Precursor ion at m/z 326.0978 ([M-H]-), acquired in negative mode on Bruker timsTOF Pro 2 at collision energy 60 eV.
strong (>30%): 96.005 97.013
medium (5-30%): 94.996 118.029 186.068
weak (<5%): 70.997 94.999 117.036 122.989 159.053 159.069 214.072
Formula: C17H17N3O2S
Precursor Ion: C17H16N3O2S-
Fragments: 186.068 C10H8N3O-, 97.013 C5H5S-, 96.005 C5H4S-, 94.996 C5H3S-
Groups: amide, methoxy, benzene ring, thiophene, pyrazole
Smiles: COc1cccc(-c2cc(NC(=O)Cc3cccs3)n(C)n2)c1
